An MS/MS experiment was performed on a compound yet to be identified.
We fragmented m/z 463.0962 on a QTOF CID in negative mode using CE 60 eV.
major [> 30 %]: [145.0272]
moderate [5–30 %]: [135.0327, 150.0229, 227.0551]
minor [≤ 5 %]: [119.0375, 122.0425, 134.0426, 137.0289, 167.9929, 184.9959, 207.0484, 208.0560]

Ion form [M+HCOO]-; neutral M computed as 463.0962 - 44.9982 = 418.0980.
Mass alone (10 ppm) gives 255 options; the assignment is C18H18F4N2O3S, error +1.4 ppm, RDBE 9.
Top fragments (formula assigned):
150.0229 C4H8NO3S-, loss of C15H11F4NO2
145.0272 C7H4F3-, loss of C12H15FN2O5S
The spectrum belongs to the C18H18F4N2O3S compound O=S(=O)(c1cc(NCc2ccccc2C(F)(F)F)ccc1F)N1CCOCC1.
